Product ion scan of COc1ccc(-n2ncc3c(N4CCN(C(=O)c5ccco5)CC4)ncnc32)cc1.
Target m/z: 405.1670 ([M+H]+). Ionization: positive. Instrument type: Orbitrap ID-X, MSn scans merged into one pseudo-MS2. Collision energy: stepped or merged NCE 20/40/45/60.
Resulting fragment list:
45.019 2
67.018 2
70.065 3
95.013 89
138.055 26
164.071 27
253.096 3
268.119 19
294.135 4
362.124 2
387.156 3
405.166 100
